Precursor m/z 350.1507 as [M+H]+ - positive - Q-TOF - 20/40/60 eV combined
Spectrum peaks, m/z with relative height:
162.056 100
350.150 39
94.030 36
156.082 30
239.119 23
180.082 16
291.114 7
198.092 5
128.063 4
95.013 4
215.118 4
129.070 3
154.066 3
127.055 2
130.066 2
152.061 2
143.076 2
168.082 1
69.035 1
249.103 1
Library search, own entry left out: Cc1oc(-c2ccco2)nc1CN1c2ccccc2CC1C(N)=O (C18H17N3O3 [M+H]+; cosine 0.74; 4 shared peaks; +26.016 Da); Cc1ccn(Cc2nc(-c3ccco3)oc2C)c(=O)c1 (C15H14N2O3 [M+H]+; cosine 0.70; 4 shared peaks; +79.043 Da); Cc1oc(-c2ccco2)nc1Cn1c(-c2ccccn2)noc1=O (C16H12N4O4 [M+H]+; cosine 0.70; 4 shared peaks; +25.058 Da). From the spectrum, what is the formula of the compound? C20H19N3O3. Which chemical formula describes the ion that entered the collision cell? C20H20N3O3+. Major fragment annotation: 291.114 C18H15N2O2+; 239.119 C15H15N2O+; 162.056 C9H8NO2+; 156.082 C11H10N+; 94.030 C5H4NO+. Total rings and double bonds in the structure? 13. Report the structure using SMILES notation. C#Cc1cccc(N(CC(=O)NC)Cc2nc(-c3ccco3)oc2C)c1.
